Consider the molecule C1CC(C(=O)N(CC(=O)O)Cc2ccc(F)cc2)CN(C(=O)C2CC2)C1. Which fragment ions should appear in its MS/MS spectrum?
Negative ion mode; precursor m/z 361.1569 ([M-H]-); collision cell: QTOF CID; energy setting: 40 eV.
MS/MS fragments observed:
strong (>30%): 84.045 109.046 133.046 136.056 152.107 164.052 182.062 220.115 260.147
medium (5-30%): 86.061 134.041 163.093
Collision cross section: 187.5
